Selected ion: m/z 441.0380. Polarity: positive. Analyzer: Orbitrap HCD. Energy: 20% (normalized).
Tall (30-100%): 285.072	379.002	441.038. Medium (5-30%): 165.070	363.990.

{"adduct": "[M+H]+", "formula": "C17H15BrF2N4O3", "precursor_ion": "C17H16BrF2N4O3+", "rdbe": "11", "class": "Benzoic acids and derivatives", "groups": "amide, alcohol, aniline nitrogen, benzene ring, imidazole, aryl fluoride, aryl bromide", "smiles": "c12cc(C(=O)NOCCO)c(Nc3ccc(Br)cc3F)c(F)c1ncn2C", "name": "Binimetinib"}
